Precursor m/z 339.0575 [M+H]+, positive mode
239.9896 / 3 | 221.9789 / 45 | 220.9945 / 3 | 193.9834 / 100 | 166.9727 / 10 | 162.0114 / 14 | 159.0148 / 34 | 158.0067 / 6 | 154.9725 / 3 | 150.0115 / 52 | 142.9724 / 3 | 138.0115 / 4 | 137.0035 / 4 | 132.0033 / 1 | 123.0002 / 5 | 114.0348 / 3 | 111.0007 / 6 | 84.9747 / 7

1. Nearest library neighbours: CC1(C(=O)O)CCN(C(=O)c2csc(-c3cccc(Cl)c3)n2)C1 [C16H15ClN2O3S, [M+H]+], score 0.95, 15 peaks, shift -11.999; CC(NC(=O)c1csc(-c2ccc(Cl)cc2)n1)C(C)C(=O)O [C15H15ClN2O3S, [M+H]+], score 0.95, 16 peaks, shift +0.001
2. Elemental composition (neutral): C15H15ClN2O3S
3. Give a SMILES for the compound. CCC(C)(NC(=O)c1csc(-c2ccccc2Cl)n1)C(=O)O
4. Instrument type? Bruker timsTOF Pro 2
5. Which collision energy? 60 eV
6. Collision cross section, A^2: 177.7
